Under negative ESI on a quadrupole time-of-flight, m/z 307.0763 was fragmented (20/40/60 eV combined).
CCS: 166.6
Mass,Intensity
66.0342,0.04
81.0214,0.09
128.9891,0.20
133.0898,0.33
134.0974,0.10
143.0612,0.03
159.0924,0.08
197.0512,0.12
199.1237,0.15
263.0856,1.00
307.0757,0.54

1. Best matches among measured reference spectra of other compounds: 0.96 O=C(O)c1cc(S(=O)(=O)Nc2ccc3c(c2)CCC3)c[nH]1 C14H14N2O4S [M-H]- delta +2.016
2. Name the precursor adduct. [M-H]-
3. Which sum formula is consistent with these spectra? C14H16N2O4S
4. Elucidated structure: CC(C)c1cccc(NS(=O)(=O)c2c[nH]c(C(=O)O)c2)c1
